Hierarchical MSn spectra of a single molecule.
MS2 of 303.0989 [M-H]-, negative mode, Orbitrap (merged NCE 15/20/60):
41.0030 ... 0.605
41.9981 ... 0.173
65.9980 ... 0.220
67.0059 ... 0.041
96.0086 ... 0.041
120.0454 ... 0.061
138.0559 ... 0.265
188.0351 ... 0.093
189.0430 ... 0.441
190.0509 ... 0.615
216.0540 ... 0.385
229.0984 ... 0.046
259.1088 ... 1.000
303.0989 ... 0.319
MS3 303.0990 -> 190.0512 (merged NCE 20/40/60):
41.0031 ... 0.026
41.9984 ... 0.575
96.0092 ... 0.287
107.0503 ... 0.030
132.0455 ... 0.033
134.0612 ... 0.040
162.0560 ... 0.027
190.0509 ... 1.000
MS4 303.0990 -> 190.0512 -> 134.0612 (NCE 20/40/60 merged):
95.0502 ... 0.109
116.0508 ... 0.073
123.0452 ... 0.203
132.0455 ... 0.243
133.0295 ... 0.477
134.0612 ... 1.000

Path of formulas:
C15H15N2O5- -(C5H7NO2)-> C10H8NO3- -(C2O2)-> C8H8NO-
FORMULA	C15H16N2O5
SMILES	CC(C)c1cc(C(=O)N2CCc3occc3C2C(=O)O)on1
